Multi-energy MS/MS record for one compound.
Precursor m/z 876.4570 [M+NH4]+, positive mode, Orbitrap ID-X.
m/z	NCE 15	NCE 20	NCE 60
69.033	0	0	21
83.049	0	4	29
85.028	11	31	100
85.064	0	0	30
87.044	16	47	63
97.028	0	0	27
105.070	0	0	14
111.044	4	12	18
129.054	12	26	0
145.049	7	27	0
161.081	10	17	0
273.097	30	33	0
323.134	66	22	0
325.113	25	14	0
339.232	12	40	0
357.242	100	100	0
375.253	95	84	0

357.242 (C23H33O3+) rules the low-energy spectrum, and 85.028 (C4H5O2+) rules the high-energy one.
Question: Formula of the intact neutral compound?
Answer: C42H66O18
Question: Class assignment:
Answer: Steroid lactones
Question: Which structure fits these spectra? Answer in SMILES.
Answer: COC1CC(OC2CCC3(C)C(CCC4C3CCC3(C)C(C5=CC(=O)OC5)C(O)CC43O)C2)OC(C)C1OC1OC(COC2OC(CO)C(O)C(O)C2O)C(O)C(O)C1O
